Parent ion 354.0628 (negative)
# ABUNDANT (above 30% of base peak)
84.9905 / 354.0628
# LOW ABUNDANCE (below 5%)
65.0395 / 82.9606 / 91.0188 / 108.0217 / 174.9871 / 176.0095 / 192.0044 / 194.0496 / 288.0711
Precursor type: [M-H]-
Determine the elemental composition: C13H16F3NO5S
Neutral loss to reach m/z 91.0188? C7H12F3NO4S
Compound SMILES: COCC1CCN(S(=O)(=O)c2c(O)cccc2OC(F)(F)F)C1
Instrument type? Orbitrap ID-X
Collision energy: NCE 20/45/60 merged
